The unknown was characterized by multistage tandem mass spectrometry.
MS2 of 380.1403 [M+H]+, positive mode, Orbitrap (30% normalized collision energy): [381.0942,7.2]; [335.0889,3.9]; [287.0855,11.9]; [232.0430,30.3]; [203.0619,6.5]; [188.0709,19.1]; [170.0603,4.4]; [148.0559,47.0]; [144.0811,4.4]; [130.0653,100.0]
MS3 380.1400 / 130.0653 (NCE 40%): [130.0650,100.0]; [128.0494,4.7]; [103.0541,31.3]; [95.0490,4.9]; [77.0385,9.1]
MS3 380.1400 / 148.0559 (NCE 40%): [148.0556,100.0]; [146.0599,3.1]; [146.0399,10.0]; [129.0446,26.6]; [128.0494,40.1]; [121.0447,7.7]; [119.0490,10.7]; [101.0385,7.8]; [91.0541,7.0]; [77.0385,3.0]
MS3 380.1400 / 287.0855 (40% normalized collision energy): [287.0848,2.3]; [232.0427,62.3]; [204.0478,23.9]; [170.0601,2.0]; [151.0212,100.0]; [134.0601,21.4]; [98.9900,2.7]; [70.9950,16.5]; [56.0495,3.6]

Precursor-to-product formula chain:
C21H19FN3O3+, minus C12H11FN2O3 gives C9H8N+
C21H19FN3O3+, minus C12H12N2O3 gives C9H7FN+
What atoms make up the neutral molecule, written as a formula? C21H18FN3O3
Structure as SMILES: O=C(Cn1ccc2ccc(F)cc21)NC(Cc1c[nH]c2ccccc12)C(=O)O
